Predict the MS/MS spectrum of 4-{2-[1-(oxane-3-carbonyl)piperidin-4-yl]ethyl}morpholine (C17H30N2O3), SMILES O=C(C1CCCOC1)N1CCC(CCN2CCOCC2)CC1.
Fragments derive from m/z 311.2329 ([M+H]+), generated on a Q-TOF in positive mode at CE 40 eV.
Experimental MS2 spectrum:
Mz=85.065; I=10; label=C5H9O+ | Mz=100.076; I=3; label=C5H10NO+ | Mz=112.113; I=100; label=C7H14N+ | Mz=113.060; I=3; label=C6H9O2+ | Mz=182.154; I=2; label=C11H20NO+ | Mz=199.181; I=6; label=C11H23N2O+ | Mz=225.160; I=4; label=C12H21N2O2+ | Mz=311.233; I=12; label=C17H31N2O3+
